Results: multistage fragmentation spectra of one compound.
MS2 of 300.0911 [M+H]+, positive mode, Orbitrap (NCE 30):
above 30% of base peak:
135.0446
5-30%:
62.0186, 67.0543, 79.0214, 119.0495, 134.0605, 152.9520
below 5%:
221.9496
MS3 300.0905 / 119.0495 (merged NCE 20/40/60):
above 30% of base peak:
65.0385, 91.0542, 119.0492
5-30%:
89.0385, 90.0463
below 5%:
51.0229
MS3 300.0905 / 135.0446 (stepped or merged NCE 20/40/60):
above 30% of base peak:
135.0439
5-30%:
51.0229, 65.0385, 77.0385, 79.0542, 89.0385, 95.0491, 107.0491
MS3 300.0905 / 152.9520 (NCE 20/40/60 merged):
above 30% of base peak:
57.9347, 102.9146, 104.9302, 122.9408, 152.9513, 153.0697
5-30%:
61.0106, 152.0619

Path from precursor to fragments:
C13H18NO5S+, minus C5H11NO4S gives C8H7O+
C13H18NO5S+, minus C5H11NO3S gives C8H7O2+
FORMULA	C13H17NO5S
SMILES	O=C(O)c1cccc(CNS(=O)(=O)CC2CCCO2)c1
